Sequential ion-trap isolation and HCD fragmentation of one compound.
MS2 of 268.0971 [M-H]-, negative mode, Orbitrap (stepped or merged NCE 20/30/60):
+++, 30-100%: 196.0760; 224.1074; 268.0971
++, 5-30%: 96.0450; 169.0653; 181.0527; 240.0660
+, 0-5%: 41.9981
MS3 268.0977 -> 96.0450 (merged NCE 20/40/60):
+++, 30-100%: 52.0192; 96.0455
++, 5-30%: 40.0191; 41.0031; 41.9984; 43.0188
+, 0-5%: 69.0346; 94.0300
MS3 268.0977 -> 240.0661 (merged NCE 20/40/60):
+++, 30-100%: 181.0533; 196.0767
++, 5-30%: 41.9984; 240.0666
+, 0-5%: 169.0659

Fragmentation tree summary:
C16H14NO3- -(C11H8O2)-> C5H6NO-
C16H14NO3- -(C2H4)-> C14H10NO3-
Q: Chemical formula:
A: C16H15NO3
Q: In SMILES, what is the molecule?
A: O=C(NC1(C(=O)O)CCC1)c1ccc2ccccc2c1
